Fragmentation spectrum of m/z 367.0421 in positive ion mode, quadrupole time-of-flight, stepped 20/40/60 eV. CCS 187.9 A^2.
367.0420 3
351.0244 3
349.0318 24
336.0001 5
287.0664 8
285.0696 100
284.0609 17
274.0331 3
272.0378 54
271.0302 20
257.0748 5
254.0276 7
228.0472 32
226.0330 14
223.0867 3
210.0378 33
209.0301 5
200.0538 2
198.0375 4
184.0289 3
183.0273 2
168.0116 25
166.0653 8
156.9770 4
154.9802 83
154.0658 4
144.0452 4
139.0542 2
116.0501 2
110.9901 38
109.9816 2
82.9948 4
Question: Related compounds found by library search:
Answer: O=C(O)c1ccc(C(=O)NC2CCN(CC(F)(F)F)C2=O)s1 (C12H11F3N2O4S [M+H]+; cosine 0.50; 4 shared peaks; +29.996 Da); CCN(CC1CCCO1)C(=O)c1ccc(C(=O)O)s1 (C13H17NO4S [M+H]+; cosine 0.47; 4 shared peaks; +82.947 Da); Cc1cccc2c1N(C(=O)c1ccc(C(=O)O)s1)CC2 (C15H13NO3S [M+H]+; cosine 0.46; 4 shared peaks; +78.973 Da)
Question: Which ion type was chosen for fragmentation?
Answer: [M+H]+
Question: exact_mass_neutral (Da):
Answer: 366.0344
Question: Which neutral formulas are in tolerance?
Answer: C11H2F4N10O (-0.3 ppm), C15H14N2O5S2 (+1.1 ppm), C10H9F3N6O4S (-2.7 ppm), C17H16Cl2N2OS (-3.3 ppm), C13H8F6N4S (-7.0 ppm); 171 CHNOPSFCl formulas within 10 ppm
Question: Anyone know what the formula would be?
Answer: C15H14N2O5S2
Question: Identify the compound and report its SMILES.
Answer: CNS(=O)(=O)c1ccc2c(c1)N(C(=O)c1ccc(C(=O)O)s1)CC2
